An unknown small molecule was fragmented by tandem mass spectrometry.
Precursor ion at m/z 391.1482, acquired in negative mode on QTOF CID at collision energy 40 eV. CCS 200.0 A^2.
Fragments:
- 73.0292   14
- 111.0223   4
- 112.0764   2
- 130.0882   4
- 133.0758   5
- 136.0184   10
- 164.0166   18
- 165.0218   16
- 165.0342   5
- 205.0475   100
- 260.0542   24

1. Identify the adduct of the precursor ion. [M-H]-
2. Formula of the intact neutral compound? C20H22F2N2O4
3. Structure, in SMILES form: O1CCN(C(=O)NCc2ccc(Oc3ccccc3F)c(F)c2)CC1COC
